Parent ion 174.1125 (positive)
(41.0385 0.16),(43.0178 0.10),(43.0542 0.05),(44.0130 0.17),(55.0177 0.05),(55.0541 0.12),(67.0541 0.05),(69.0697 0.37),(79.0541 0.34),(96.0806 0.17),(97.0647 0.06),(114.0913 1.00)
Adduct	[M+H]+
Neutral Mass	173.1052
Formula	C8H15NO3
Fragments	114.0913 C6H12NO+, 96.0806 C6H10N+, 79.0541 C6H7+, 69.0697 C5H9+, 44.0130 CH2NO+
Class	Fatty acids and conjugates
Smiles	C(CCCC(=O)O)CNC(C)=O
Name	6-Acetamidohexanoic acid
Instrument	Orbitrap ID-X
Collision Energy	NCE 60
